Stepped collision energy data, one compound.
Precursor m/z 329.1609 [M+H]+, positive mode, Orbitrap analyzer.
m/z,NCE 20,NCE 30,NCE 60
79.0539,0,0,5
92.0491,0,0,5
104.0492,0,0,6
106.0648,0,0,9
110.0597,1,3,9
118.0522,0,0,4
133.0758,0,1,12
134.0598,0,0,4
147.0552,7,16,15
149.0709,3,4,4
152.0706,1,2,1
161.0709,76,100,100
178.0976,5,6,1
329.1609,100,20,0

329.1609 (C17H21N4O3+) dominates at low energy and 161.0709 (C9H9N2O+) at high energy.
Fragments: 161.0709 C9H9N2O+, 147.0552 C8H7N2O+, 133.0758 C8H9N2+
Formula: C17H20N4O3
Smiles: o1nc(C)c(CCC(=O)NCc2ccc(-c3ccnn3C)o2)c1C
